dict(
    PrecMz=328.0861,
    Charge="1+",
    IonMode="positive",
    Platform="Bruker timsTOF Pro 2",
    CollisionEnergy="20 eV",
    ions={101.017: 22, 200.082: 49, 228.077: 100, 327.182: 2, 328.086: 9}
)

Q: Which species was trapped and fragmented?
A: [M+H]+
Q: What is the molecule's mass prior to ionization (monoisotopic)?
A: 327.0790
Q: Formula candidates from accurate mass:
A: C15H13N5O2S (-0.5 ppm), C13H7F2N9 (-1.3 ppm), C10H16F3N5S2 (-3.4 ppm), C7H17F4N5OS2 (-6.9 ppm), C9H11FN9O2P (+9.4 ppm); 68 CHNOPSFCl formulas within 10 ppm
Q: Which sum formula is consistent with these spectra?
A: C15H13N5O2S
Q: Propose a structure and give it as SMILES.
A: Cc1nc(-c2cccnc2)[nH]c(=O)c1CC(=O)Nc1nccs1
Q: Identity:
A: 2-[4-methyl-6-oxo-2-(pyridin-3-yl)-1,6-dihydropyrimidin-5-yl]-N-(1,3-thiazol-2-yl)acetamide
